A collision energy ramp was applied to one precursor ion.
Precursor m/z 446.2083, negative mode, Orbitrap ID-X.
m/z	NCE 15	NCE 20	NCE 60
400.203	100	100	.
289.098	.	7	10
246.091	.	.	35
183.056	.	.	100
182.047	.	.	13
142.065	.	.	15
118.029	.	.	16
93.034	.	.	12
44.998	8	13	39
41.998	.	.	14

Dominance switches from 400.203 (C25H26N3O2-) to 183.056 (C11H7N2O-) across the collision energy range.
{"adduct": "[M+HCOO]-", "fragments": "400.203 C25H26N3O2-; 289.098 C18H13N2O2-; 246.091 C17H12NO-; 183.056 C11H7N2O-; 142.065 C10H8N-; 118.029 C7H4NO-; 93.034 C6H5O-; 41.998 CNO-", "formula": "C25H27N3O2", "smiles": "c1c(C(=O)NC2CC3(CCN(C)CC3)Oc3ccccc32)c(C)nc2ccccc12"}
